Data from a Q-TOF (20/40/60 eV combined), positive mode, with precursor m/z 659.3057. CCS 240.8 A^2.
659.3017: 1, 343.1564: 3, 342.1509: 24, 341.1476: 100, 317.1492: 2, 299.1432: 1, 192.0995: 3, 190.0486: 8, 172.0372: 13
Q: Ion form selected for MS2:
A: [2M+Na]+
Q: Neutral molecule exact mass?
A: 318.1580
Q: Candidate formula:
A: C17H22N2O4
Q: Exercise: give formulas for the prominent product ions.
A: 341.1476 C17H22N2NaO4+, 190.0486 C8H9NNaO3+, 172.0372 C8H7NNaO2+
Q: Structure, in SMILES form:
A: Cc1ccn(CC(=O)N2C(C(=O)O)CC3CCCCC32)c(=O)c1
